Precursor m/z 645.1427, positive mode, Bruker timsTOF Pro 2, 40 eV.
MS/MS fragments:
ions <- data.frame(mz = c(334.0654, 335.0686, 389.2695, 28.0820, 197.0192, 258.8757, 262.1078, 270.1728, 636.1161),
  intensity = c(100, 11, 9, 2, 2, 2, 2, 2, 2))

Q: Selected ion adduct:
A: [2M+Na]+
Q: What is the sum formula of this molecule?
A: C13H17N3O2S2
